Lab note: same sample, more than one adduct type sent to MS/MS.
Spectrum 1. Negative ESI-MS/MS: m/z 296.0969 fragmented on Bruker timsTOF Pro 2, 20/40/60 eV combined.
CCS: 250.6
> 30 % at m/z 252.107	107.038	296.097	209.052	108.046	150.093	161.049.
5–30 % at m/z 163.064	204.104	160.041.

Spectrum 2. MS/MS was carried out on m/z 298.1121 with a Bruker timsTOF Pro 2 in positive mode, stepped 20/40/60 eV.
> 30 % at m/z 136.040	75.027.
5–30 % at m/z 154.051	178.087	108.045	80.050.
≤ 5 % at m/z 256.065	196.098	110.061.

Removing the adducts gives 297.1042 from 296.0969 as [M-H]-, 297.1048 from 298.1121 as [M+H]+.
State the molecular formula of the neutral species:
C14H19NO4S
Which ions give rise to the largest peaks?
from the [M+H]+ precursor, 178.087 C10H12NO2+, 154.051 C7H8NO3+, 136.040 C7H6NO2+, 108.045 C6H6NO+, 75.027 C3H7S+
Structure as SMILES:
OC(=O)c1ccc(OC(C)C)c(NC(=O)C(C)SC)c1
Title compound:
3-[2-(methylsulfanyl)propanamido]-4-(propan-2-yloxy)benzoic acid
